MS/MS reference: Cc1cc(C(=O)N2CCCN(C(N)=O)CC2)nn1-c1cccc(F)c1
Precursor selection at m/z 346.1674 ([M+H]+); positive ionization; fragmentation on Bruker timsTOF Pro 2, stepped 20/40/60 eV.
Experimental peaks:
peak_mz	Abundance	assignment
95.0295	2.2	C6H4F+
107.0293	2.3
134.0404	5.1
135.0478	2.1
136.0551	2.1
148.0560	4.4
160.0435	21.6	C9H5FN2+
203.0621	100.0	C11H8FN2O+
203.0989	3.1
260.1196	3.1	C14H15FN3O+
303.1619	21.6	C16H20FN4O+
329.1410	41.2	C17H18FN4O2+
346.1681	18.6	C17H21FN5O2+
